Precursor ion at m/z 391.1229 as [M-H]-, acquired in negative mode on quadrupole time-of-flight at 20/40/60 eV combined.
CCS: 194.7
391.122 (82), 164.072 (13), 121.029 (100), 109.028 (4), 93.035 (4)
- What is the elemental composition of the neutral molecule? C20H22ClFN2O3
- SMILES: CC(C)(CNC(=O)N1CCOc2cc(O)ccc2C1)c1cccc(Cl)c1F
